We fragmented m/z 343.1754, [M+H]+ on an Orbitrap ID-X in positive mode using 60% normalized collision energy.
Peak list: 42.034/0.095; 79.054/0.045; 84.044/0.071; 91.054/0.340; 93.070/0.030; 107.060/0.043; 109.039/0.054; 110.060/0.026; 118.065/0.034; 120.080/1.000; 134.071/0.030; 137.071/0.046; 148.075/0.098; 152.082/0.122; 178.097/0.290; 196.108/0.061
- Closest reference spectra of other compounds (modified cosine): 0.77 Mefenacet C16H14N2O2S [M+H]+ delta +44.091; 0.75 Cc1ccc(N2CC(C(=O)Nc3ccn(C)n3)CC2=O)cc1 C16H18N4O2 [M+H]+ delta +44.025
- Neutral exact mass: 342.1692
- Which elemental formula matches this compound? C18H22N4O3
- Which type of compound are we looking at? Anilides
- Name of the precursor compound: N-METHYL-2-[4-METHYL-2-(MORPHOLIN-4-YL)-6-OXO-1,6-DIHYDROPYRIMIDIN-1-YL]-N-PHENYLACETAMIDE
- Which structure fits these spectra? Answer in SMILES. N1(c2nc(C)cc(=O)n2CC(=O)N(C)c2ccccc2)CCOCC1
